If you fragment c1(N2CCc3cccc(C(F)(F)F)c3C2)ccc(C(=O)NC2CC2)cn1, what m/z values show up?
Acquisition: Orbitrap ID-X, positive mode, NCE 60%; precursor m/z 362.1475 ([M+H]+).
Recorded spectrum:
strong, >30% at m/z 133.0394 161.0592 165.0506 190.0973 258.0959.
medium, 5-30% at m/z 106.0521 121.0391 181.0692 238.0898.
